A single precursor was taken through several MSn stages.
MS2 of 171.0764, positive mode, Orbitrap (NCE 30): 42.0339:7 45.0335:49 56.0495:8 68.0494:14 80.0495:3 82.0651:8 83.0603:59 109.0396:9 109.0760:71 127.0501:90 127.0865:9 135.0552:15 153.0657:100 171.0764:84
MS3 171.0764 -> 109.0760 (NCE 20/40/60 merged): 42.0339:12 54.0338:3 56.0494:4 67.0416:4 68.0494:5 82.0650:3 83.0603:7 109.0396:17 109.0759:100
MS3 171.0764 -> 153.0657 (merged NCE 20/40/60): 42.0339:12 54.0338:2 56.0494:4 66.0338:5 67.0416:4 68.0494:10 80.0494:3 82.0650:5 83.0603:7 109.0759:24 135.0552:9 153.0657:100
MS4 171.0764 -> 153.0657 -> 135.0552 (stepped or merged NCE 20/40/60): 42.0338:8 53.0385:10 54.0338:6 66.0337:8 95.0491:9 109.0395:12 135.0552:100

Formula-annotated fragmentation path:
C7H11N2O3+ -(CH2O3)-> C6H9N2+
C7H11N2O3+ -(H2O)-> C7H9N2O2+ -(H2O)-> C7H7N2O+
adduct: [M+H]+
formula: C7H10N2O3
smiles: Cc1c(C(=O)O)cnn1CCO
